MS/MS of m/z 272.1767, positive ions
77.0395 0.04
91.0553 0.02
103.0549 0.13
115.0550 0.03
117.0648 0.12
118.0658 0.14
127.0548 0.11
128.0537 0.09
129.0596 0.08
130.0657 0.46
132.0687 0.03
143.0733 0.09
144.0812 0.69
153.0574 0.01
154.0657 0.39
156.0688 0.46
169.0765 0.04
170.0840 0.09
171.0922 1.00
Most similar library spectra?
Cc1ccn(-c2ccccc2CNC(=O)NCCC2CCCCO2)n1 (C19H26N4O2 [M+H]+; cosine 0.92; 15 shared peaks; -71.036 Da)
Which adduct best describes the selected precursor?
[M+H]+
Molecular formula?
C16H21N3O
Assign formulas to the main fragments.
171.0922 C11H11N2+; 156.0688 C10H8N2+; 144.0812 C10H10N+
Report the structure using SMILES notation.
c1cn(-c2ccccc2CNC2CCOC2C)nc1C
Compound:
2-methyl-N-{[2-(3-methyl-1H-pyrazol-1-yl)phenyl]methyl}oxolan-3-amine
MS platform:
Bruker timsTOF Pro 2
CE:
40 eV
Collision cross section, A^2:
161.7
